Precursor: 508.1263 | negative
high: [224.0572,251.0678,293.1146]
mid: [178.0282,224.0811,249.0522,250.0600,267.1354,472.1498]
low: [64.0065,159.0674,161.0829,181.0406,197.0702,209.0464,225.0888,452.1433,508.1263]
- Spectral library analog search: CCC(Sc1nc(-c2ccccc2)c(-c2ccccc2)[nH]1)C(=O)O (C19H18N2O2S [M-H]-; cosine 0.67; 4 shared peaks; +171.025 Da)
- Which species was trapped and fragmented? [M+Cl]-
- What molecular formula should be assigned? C22H19F4N7O
- Give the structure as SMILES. CC(C)n1nc(-c2ccc(NC(=O)Nc3cc(C(F)(F)F)ccc3F)cc2)c2c(N)ncnc21
- Chemical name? AD80
- MS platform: Orbitrap ID-X, MSn scans merged into one pseudo-MS2
- CE: merged NCE 15/20/40/60
